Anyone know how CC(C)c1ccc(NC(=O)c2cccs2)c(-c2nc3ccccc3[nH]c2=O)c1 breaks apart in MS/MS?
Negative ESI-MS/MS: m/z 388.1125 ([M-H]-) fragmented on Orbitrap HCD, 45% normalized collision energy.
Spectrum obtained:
41.9983 Th, 55
82.9959 Th, 71
108.9752 Th, 11
126.0017 Th, 16
126.9857 Th, 2
132.0328 Th, 4
133.0407 Th, 4
244.0876 Th, 3
245.0954 Th, 2
260.1184 Th, 100
276.1135 Th, 3
304.1079 Th, 4
342.1055 Th, 14
369.0923 Th, 3
388.1110 Th, 17
